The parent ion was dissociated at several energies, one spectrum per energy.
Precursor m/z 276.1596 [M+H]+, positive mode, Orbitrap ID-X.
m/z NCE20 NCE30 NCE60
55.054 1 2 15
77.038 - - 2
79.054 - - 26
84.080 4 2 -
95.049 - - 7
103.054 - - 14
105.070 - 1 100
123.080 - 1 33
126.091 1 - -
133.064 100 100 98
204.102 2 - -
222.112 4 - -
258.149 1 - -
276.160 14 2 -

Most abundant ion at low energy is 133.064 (C9H9O+); at high energy it is 105.070 (C8H9+).
Fragments: 133.064 C9H9O+, 105.070 C8H9+, 103.054 C8H7+, 79.054 C6H7+, 55.054 C4H7+
Formula: C16H21NO3
Smiles: Cc1ccc(C(=O)N(CCC(=O)O)CC2CC2)cc1C
